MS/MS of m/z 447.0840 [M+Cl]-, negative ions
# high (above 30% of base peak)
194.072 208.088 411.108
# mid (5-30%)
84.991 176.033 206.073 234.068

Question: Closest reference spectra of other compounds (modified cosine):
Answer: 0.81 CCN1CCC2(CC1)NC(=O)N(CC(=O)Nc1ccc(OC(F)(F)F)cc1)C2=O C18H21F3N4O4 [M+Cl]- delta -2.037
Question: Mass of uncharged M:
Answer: 412.1147
Question: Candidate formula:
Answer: C21H15F3N4O2
Question: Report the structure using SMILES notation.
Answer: n1(CC(=O)Nc2ccc(OC(F)(F)F)cc2)c(-c2ccccn2)nc2ccccc21
Question: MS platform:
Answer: Orbitrap ID-X
Question: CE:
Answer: stepped or merged NCE 15/20/60
